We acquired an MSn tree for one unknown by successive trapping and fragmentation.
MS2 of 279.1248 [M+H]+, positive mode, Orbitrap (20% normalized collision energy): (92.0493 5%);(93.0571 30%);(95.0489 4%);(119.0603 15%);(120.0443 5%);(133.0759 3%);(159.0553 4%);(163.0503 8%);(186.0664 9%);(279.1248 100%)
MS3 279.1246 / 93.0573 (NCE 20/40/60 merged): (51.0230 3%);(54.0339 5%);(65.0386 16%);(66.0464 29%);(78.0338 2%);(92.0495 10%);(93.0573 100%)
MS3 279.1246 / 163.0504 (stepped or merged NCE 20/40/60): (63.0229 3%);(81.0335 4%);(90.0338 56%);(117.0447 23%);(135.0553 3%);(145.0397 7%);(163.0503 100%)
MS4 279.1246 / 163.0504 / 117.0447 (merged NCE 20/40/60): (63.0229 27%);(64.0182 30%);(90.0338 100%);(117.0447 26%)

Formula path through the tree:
C16H15N4O+, minus C10H8N3O gives C6H7N+
- Elemental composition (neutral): C16H14N4O
- Structure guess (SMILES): CC1=NN(c2ccccc2)C(=O)C1N=Nc1ccccc1
